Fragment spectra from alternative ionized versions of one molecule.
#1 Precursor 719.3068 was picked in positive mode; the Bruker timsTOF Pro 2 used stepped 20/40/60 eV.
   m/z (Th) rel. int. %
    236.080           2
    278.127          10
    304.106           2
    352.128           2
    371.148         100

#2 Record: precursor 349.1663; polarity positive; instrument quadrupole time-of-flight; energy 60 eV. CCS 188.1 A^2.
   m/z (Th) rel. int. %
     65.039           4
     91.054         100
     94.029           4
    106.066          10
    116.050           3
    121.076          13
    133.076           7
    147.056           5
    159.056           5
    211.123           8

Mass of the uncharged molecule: 348.1588 from 719.3068 as [2M+Na]+, 348.1590 from 349.1663 as [M+H]+.
Question: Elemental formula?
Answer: C20H20N4O2
Question: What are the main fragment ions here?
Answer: from the [2M+Na]+ precursor, 371.148 C20H20N4NaO2+, 278.127 C15H17N3NaO+
Question: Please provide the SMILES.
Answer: O=C(Nc1cccc(N(CC(N)=O)Cc2ccccc2)c1)c1ccc[nH]1
Question: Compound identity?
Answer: N-{3-[benzyl(carbamoylmethyl)amino]phenyl}-1H-pyrrole-2-carboxamide
